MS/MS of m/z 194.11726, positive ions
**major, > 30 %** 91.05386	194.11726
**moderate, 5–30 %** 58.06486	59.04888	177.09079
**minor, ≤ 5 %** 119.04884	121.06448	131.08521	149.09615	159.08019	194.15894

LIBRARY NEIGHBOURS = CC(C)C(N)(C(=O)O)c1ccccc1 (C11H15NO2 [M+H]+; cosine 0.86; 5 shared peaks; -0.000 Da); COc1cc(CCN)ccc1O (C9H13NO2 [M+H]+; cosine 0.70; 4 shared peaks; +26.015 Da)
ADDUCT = [M+H]+
CANDIDATE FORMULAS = C11H15NO2 (-1.5 ppm), C6H16ClN5 (+2.9 ppm)
FORMULA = C11H15NO2
FRAGMENTS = 177.09079 C11H13O2+; 159.08019 C11H11O+; 91.05386 C7H7+; 59.04888 C3H7O+; 58.06486 C3H8N+
NEUTRAL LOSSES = H3N (ammonia) to 177.09079
RDBE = 5
GROUPS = carboxylic acid, primary amine, benzene ring
SMILES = CC(C)(C(=O)O)C(N)c1ccccc1
INSTRUMENT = Orbitrap ID-X
COLLISION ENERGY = NCE 15
